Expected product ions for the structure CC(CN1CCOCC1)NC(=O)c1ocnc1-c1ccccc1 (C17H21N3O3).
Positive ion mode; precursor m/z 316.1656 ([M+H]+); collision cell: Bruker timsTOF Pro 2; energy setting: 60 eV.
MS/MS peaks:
30-100% | 89.0387	116.0498
5-30% | 117.0338	144.0450	172.0398
0-5% | 128.1072	171.0556
Collision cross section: 174.5
